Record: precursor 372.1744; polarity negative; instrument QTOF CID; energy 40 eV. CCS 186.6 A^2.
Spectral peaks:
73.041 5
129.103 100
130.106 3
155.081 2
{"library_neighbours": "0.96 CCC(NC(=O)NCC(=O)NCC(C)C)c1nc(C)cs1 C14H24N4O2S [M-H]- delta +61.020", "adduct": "[M+HCOO]-", "neutral_mass": "327.1758", "candidate_formulas": "C11H29N5O2S2 (-0.2 ppm), C16H23F2N3O2 (+1.1 ppm), C19H22FN3O (+4.6 ppm); 30 CHNOPSFCl formulas within 10 ppm", "formula": "C16H23F2N3O2", "smiles": "CCC(NC(=O)NCC(=O)NC(C)(C)C)c1cc(F)ccc1F"}
